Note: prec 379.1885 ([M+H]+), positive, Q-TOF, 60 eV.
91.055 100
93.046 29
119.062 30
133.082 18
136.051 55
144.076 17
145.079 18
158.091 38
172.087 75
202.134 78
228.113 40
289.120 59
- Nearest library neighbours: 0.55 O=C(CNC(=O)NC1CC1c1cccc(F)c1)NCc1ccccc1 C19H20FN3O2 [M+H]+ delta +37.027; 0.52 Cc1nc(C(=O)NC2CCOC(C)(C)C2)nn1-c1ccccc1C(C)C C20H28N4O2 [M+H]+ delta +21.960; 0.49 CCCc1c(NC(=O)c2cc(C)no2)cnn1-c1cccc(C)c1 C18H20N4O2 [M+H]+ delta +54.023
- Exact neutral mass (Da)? 378.1804
- Candidate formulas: C19H35ClOS2 (-1.5 ppm), C20H22N6O2 (+2.1 ppm), C12H26F4N6OS (-3.4 ppm); 80 CHNOPSFCl formulas within 10 ppm
- Composition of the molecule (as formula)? C20H22N6O2
- Assign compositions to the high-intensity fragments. 289.120 C16H13N6+, 228.113 C13H14N3O+, 202.134 C12H16N3+, 136.051 C6H6N3O+, 91.055 C7H7+
- Translate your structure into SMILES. CC(=O)Nc1cccnc1NC(=O)c1nc(C)n(-c2ccccc2C(C)C)n1
